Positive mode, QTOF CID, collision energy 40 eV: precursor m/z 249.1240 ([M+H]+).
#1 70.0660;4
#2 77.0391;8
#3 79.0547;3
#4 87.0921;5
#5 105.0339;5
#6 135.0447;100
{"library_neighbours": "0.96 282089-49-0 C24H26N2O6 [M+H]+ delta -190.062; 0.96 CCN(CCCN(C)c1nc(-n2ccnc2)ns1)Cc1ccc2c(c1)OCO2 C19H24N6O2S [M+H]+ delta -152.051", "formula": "C13H16N2O3", "fragments": "135.0447 C8H7O2+; 105.0339 C7H5O+; 87.0921 C4H11N2+; 77.0391 C6H5+; 70.0660 C4H8N+", "smiles": "C(C(=O)N1CCC(N)C1)c1ccc2c(c1)OCO2"}
